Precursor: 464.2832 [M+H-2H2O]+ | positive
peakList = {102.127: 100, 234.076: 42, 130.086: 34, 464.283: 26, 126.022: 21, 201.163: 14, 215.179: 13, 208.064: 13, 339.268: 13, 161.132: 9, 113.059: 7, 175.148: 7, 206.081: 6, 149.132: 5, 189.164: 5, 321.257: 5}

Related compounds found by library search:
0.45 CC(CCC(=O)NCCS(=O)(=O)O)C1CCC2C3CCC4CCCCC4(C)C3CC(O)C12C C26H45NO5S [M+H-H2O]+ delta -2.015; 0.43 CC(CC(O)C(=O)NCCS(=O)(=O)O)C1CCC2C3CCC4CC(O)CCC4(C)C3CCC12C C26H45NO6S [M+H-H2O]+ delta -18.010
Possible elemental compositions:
C26H45NO6S (+0.6 ppm), C24H47F2NO3S2 (+1.0 ppm), C19H43ClFN9OS (-2.7 ppm), C28H47Cl2NO2 (-2.7 ppm), C25H48Cl2FNO3 (-5.0 ppm); 51 CHNOPSFCl formulas within 5 ppm
Which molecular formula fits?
C26H45NO6S
What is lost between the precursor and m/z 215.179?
C10H19NO4S
Structure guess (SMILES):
O=S(=O)(O)CCNC(=O)CCC(C)C1CCC2C3C(O)CC4CC(O)CCC4(C)C3CCC12C
Which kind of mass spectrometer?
Orbitrap ID-X
CE:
NCE 20%
